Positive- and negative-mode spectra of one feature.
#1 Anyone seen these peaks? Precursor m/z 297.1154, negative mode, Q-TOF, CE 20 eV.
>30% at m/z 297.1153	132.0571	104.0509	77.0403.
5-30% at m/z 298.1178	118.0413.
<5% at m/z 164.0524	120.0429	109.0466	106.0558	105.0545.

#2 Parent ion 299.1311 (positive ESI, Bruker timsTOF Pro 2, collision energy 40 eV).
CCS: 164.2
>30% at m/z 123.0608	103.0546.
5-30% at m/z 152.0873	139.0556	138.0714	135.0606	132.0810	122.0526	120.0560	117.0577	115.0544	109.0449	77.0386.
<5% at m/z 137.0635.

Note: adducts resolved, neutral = 298.1227 from 297.1154 as [M-H]-, 298.1238 from 299.1311 as [M+H]+.
From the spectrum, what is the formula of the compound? C16H15FN4O. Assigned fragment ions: from the [M+H]+ precursor, 152.0873 C9H11FN+, 123.0608 C8H8F+, 120.0560 C6H6N3+, 109.0449 C7H6F+, 103.0546 C8H7+. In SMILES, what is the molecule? O=C(Cn1nnc2ccccc21)NCCc1cccc(F)c1. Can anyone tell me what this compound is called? 2-(1H-1,2,3-benzotriazol-1-yl)-N-[2-(3-fluorophenyl)ethyl]acetamide.
